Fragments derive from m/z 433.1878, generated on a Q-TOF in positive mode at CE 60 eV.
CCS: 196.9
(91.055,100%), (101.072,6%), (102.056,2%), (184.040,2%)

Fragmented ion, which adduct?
[M+H]+
Exact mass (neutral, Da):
432.1798
Candidate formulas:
C24H24N4O4 (+1.8 ppm), C20H34ClN2O2PS (+8.8 ppm), C17H33ClO10 (+9.9 ppm); 172 CHNOPSFCl formulas within 10 ppm
Formula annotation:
C24H24N4O4
Which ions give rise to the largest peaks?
101.072 C4H9N2O+, 91.055 C7H7+
Number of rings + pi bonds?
15
Identify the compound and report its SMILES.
CC(=O)N1CC(NC(=O)C23CCC(=O)N2c2ccccc2C(=O)N3Cc2ccccc2)C1
